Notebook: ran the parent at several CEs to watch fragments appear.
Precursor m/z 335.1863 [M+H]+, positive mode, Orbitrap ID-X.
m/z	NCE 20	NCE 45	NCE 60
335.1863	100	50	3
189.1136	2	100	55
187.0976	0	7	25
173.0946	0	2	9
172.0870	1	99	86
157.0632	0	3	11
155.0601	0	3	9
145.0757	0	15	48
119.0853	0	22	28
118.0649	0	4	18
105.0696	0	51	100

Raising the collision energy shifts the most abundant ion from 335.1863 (C20H23N4O+) to 105.0696 (C8H9+).
Q: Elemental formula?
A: C20H22N4O
Q: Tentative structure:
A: Cc1ccccc1CCC(=O)NCc1cncc(-c2ccnn2C)c1
